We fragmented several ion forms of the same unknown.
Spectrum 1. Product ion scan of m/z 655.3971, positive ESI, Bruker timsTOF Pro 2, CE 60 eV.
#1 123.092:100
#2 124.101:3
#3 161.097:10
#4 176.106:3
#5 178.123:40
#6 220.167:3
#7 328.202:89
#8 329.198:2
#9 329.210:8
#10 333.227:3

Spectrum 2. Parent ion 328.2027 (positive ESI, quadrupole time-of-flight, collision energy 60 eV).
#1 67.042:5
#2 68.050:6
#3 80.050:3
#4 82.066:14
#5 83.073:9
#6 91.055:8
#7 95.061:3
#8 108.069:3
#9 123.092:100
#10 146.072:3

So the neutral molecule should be 327.1949 from 655.3971 as [2M+H]+; 327.1954 from 328.2027 as [M+H]+.
What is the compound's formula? C19H25N3O2. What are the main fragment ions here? from the [2M+H]+ precursor, 328.202 C19H26N3O2+; 178.123 C11H16NO+; 176.106 C11H14NO+; 161.097 C11H13O+; 123.092 C7H11N2+. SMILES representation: COc1ccccc1C1CCN(C(=O)C(C)c2c(C)n[nH]c2C)C1.
